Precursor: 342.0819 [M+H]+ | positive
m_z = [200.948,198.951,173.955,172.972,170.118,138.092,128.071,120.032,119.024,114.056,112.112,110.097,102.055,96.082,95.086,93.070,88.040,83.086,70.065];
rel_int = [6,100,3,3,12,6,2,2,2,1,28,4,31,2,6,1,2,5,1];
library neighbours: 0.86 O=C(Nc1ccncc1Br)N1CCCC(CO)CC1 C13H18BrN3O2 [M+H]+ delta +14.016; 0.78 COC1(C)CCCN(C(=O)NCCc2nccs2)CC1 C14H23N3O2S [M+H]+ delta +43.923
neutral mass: 341.0739
formula: C14H20BrN3O2
fragments: 198.951 C6H4BrN2O+, 170.118 C9H16NO2+, 112.112 C7H14N+
smiles: COC1(C)CCCN(C(=O)Nc2ccncc2Br)CC1
instrument: Bruker timsTOF Pro 2
collision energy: 40 eV
ccs: 170.4
